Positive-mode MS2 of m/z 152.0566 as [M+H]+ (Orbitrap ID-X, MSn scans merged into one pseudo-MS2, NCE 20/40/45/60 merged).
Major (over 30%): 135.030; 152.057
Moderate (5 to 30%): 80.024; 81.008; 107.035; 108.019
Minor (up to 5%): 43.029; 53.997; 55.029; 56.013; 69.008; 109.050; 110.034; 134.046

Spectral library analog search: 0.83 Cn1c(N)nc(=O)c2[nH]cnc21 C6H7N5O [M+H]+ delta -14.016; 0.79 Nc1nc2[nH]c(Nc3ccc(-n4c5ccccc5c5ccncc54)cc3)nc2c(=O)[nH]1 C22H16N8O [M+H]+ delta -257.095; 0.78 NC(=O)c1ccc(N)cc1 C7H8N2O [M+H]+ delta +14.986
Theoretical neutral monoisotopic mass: 151.0494
Which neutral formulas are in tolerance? C5H5N5O (-0.6 ppm), C5H13NS2 (+2.5 ppm)
Give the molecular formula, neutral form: C5H5N5O
Determine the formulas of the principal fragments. 135.030 C5H3N4O+; 134.046 C5H4N5+; 109.050 C4H5N4+; 107.035 C4H3N4+
State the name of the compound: Isoxanthopterin
What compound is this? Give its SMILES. n1c(=O)[nH]c(N)c2[nH]cnc12
